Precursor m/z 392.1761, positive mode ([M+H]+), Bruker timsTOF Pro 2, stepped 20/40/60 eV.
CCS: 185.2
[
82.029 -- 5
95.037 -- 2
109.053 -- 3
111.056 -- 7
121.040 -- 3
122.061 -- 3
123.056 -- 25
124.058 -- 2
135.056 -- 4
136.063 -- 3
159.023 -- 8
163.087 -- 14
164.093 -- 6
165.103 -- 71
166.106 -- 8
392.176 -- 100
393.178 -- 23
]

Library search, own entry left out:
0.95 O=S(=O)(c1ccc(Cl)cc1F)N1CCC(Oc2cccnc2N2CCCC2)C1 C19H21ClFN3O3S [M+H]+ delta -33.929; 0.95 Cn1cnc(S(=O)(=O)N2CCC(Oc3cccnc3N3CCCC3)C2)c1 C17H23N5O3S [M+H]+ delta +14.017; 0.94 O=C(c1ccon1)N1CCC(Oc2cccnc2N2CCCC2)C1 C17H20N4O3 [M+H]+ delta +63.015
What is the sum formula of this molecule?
C18H25N5O3S
Can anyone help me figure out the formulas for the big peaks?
165.103 C9H13N2O+, 163.087 C9H11N2O+, 135.056 C7H7N2O+, 123.056 C6H7N2O+, 122.061 C7H8NO+, 82.029 C4H4NO+
Elucidated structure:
Cc1cnn(C)c1S(=O)(=O)N1CCC(Oc2cccnc2N2CCCC2)C1
